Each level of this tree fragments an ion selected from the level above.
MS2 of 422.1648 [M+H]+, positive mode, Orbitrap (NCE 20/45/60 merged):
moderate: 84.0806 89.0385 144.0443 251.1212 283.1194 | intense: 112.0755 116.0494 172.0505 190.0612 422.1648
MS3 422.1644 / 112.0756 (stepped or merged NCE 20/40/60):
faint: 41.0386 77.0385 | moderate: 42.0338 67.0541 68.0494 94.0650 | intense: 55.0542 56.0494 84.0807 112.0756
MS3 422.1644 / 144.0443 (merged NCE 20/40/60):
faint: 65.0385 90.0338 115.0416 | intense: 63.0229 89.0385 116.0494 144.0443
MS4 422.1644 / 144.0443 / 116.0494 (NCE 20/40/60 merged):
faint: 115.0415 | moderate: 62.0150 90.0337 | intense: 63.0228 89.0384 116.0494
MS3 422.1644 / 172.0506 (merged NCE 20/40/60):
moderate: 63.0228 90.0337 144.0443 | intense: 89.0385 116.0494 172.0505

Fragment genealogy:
C22H24N5O2S+, minus C16H14N4OS gives C6H10NO+
C22H24N5O2S+, minus C13H18N4OS gives C9H6NO+, minus CO gives C8H6N+
C22H24N5O2S+, minus C13H18N2OS gives C9H6N3O+
1. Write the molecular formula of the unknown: C22H23N5O2S
2. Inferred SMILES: CSc1cccc(NC(=O)C2CCN(C(=O)c3cc(-c4ccncc4)n[nH]3)CC2)c1
3. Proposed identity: N-[3-(METHYLSULFANYL)PHENYL]-1-[5-(PYRIDIN-4-YL)-1H-PYRAZOLE-3-CARBONYL]PIPERIDINE-4-CARBOXAMIDE
